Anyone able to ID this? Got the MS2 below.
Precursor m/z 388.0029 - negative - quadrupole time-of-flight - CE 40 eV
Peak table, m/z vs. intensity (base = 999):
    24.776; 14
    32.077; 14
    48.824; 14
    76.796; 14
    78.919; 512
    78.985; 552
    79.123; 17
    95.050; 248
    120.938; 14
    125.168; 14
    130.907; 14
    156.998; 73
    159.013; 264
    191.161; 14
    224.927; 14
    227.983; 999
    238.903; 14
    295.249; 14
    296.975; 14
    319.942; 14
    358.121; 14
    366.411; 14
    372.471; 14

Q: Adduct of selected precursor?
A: [M-H]-
Q: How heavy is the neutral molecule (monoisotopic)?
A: 389.0097
Q: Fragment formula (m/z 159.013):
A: C6H7O3S-
Q: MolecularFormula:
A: C15H17BrFNO3S
Q: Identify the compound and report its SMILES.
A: O=C(CC1CCS(=O)(=O)C1)N1CCCc2c(F)cc(Br)cc21
